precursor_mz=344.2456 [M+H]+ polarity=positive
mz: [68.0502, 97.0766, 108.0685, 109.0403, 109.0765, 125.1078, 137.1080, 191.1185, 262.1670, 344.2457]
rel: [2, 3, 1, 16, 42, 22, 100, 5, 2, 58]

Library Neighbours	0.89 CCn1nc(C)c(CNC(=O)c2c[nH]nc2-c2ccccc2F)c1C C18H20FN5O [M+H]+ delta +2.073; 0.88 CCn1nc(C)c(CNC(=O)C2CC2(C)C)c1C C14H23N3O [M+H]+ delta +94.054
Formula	C19H29N5O
Name	1-cyclohexyl-N-[(1-ethyl-3,5-dimethyl-1H-pyrazol-4-yl)methyl]-5-methyl-1H-pyrazole-4-carboxamide
Smiles	Cc1c(CNC(=O)c2cnn(C3CCCCC3)c2C)c(C)nn1CC
Instrument	Bruker timsTOF Pro 2
Collision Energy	stepped 20/40/60 eV
